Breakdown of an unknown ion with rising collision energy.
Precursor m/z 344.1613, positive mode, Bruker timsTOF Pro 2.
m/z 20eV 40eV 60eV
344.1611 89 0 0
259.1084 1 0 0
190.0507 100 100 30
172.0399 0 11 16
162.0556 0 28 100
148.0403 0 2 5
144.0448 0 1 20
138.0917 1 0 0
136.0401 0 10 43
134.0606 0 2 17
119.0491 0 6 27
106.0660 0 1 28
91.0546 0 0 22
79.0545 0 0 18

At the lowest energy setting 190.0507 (C10H8NO3+) is the base peak; at the highest, 162.0556 (C9H8NO2+) is.
Give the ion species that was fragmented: [M+H]+
Product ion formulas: 190.0507 C10H8NO3+, 172.0399 C10H6NO2+, 162.0556 C9H8NO2+, 144.0448 C9H6NO+, 136.0401 C7H6NO2+, 134.0606 C8H8NO+, 119.0491 C8H7O+, 106.0660 C7H8N+
Suggest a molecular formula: C18H21N3O4
Predicted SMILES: CC1Oc2c(cccc2C(=O)N2CCC(N3CCCC3=O)C2)NC1=O
Which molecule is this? 2-methyl-8-{2-oxo-[1,3'-bipyrrolidine]-1'-carbonyl}-3,4-dihydro-2H-1,4-benzoxazin-3-one
